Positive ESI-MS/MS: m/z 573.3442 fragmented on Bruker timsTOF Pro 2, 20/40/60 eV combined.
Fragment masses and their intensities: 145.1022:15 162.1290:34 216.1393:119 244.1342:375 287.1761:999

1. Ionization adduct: [2M+H]+
2. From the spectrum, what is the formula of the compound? C17H22N2O2
3. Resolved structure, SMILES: CN1CC(C(=O)N2CCC(Cc3ccccc3)C2)CC1=O
